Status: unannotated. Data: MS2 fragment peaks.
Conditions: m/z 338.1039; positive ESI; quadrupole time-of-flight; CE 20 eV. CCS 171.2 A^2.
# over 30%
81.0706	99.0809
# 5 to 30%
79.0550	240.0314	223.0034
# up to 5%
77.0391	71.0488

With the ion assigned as [M+H]+, the free molecule has mass 338.1039 - 1.0073 = 337.0966.
Formula: C14H18F3NO3S, +2.0 ppm, RDBE 5 (one of 78 candidates at 10 ppm).
Candidate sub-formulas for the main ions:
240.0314 C8H9F3NO2S+, loss of C6H10O
223.0034 C8H6F3O2S+, loss of C6H13NO
99.0809 C6H11O+, loss of C8H8F3NO2S
81.0706 C6H9+, loss of C8H10F3NO3S
Structure: c1cc(S(=O)(=O)NC2CCCOCC2)ccc1CC(F)(F)F (C14H18F3NO3S).
